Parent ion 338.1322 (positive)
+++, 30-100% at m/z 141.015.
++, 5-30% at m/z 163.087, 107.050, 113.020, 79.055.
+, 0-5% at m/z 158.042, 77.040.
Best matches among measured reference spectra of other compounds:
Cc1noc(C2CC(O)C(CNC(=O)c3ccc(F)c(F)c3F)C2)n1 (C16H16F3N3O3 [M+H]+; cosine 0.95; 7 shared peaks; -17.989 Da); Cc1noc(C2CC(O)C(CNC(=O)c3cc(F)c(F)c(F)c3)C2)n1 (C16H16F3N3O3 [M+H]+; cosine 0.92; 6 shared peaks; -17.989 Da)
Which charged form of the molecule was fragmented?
[M+H]+
What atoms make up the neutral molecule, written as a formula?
C16H17F2N3O3
Peak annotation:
158.042 C7H6F2NO+, 141.015 C7H3F2O+, 113.020 C6H3F2+
2D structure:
Cc1noc(C2CC(O)C(CNC(=O)c3ccc(F)cc3F)C2)n1
MS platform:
Bruker timsTOF Pro 2
Which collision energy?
40 eV
